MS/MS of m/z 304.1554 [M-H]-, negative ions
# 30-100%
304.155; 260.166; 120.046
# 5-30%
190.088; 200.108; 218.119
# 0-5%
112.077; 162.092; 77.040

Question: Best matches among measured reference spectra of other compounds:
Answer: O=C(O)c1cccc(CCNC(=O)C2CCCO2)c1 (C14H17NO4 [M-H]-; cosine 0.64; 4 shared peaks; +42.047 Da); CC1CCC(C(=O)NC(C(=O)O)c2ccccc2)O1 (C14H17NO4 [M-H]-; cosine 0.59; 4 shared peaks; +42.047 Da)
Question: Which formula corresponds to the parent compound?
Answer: C17H23NO4
Question: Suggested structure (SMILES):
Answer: CCCOC1CCCN(C(=O)c2cccc(C(=O)O)c2)CC1
Question: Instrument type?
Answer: Bruker timsTOF Pro 2
Question: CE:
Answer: stepped 20/40/60 eV
Question: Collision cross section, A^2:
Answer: 177.6
